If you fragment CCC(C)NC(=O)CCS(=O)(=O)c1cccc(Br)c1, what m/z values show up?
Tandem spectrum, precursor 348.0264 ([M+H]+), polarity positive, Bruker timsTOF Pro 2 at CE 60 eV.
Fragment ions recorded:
BEGIN PEAKS
174.922: 1000 [C5H4BrS+]
96.003: 982 [C5H4S+]
202.917: 575 [C6H4BrOS+]
154.950: 487 [C6H4Br+]
158.945: 112
130.950: 111
94.996: 91 [C5H3S+]
123.999: 64 [C6H4OS+]
72.045: 30 [C3H6NO+]
69.987: 27
76.031: 20 [C6H4+]
END PEAKS
